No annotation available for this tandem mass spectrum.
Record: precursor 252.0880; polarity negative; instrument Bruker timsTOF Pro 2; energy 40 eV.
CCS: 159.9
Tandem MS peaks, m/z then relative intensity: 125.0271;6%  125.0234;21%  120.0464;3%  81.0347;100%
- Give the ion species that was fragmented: [M-H]-
- Neutral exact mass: 253.0950
- Which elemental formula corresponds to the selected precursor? C12H14NO5-
- Propose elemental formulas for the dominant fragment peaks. 125.0271 C9H3N-; 125.0234 C6H5O3-; 81.0347 C5H5O-
- Annotation, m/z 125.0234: C6H5O3-
- What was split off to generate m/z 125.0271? C3H11O5
- Which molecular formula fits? C12H15NO5
- Count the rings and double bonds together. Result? 6
- What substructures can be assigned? carboxylic acid, amide, morpholine, furan
- Predicted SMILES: Cc1occc1C(=O)N1CCOC(CC(=O)O)C1
